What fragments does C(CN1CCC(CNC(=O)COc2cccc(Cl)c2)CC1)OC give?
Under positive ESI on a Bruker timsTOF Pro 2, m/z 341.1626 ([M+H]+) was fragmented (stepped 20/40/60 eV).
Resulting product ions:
(81.070, 3)
(82.066, 4)
(88.076, 4)
(96.082, 4)
(98.097, 8)
(108.082, 5)
(110.097, 21)
(111.000, 4)
(123.104, 3)
(124.113, 10)
(141.011, 5)
(156.139, 27)
(169.134, 9)
(309.136, 10)
(341.163, 100)
CCS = 174.4
